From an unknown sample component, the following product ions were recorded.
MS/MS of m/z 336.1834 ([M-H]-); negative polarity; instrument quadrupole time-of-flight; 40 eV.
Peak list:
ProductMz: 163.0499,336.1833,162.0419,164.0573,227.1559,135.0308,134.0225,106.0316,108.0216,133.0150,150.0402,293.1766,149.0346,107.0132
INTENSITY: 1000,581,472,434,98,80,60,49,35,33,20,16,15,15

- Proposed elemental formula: C19H23N5O
- Annotated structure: Cc1ccc(C2(CNc3nc4[nH]ncc4c(=O)[nH]3)CCCC2)c(C)c1
